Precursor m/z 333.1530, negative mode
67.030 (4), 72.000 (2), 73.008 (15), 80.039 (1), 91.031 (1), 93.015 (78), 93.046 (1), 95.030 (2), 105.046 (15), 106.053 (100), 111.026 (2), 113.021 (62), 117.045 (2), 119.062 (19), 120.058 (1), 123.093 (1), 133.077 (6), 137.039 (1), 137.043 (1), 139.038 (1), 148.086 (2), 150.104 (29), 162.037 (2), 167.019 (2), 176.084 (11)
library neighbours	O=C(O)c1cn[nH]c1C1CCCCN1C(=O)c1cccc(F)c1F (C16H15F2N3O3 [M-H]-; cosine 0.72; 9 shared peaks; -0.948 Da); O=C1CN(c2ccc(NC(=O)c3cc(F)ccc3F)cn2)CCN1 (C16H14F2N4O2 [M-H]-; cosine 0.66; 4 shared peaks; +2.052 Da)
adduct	[M-H]-
candidate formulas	C17H20F2N4O (-0.7 ppm), C19H24ClFN2 (-2.8 ppm), C9H21F3N6O4 (+7.9 ppm), C12H26F3N2O3P (-9.1 ppm); 40 CHNOPSFCl formulas within 10 ppm
formula	C17H20F2N4O
smiles	CC(NC(=O)N1CCCCC1c1cn[nH]c1)c1cccc(F)c1F
instrument	Bruker timsTOF Pro 2
collision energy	60 eV
ccs	176.9
